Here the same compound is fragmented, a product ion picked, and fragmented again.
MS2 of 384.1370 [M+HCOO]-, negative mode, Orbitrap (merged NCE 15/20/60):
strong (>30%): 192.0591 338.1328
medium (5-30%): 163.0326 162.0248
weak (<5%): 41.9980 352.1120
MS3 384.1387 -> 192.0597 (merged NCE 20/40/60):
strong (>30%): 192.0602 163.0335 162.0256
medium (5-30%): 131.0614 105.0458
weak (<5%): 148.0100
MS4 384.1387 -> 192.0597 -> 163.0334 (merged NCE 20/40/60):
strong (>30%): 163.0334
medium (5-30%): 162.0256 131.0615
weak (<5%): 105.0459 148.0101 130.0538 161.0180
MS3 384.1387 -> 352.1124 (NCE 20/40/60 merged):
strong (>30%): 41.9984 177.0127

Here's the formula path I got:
C20H22N3O3S- -(C11H12O3)-> C9H10N3S- -(CH3N)-> C8H7N2S-
C20H22N3O3S- -(CH4O)-> C19H18N3O2S-
- Elemental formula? C19H21N3OS
- SMILES: CCC(C(=O)NCCc1ncc(-c2cccs2)[nH]1)c1ccccc1
